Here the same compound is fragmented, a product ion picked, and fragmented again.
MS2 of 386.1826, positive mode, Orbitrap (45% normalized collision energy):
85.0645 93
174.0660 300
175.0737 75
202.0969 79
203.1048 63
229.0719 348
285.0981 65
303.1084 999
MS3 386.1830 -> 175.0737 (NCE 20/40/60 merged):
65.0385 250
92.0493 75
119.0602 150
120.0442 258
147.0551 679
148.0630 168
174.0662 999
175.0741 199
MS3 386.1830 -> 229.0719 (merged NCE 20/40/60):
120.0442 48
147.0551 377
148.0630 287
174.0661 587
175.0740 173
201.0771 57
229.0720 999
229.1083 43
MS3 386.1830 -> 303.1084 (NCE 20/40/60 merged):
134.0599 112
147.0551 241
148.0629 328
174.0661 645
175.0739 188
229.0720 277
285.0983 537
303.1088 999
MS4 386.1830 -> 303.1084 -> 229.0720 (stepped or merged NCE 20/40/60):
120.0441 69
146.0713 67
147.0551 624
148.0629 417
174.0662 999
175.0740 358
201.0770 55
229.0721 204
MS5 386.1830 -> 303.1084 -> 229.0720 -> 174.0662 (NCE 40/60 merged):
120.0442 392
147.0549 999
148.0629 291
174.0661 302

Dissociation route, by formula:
C19H24N5O4+ -(C8H15NO2)-> C11H9N4O2+
Adduct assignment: [M+H]+. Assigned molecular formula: C19H23N5O4. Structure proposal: CCOc1ccc(N2CCn3c2nnc(C(=O)NCC2CCCO2)c3=O)cc1.
